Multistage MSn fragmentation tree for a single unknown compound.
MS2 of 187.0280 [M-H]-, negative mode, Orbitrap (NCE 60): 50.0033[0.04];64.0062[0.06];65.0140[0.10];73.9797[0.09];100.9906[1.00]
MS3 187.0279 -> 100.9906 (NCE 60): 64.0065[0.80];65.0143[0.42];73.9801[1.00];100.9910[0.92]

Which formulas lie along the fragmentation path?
C7H8ClN2O2- -(C4H6O2)-> C3H2ClN2-
Question: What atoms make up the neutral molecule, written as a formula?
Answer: C7H9ClN2O2
Question: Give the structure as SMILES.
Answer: CCC(C(=O)O)n1cc(Cl)cn1
Question: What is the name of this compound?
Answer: 2-(4-chloro-1H-pyrazol-1-yl)butanoic acid
